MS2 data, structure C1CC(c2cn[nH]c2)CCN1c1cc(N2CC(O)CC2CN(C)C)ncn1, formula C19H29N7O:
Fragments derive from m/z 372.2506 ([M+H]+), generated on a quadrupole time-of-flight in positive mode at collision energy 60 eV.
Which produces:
{"mz": [147.0680, 187.0990, 205.1095, 257.1519, 269.1520, 299.1884, 309.1842, 327.1940],
 "intensity": [10, 24, 94, 15, 24, 23, 21, 100],
 "assignment": ["C7H7N4+", "C10H11N4+", "C10H13N4O+", "C13H17N6+", "C14H17N6+", "", "C17H21N6+", "C17H23N6O+"]}
CCS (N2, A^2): 200.8
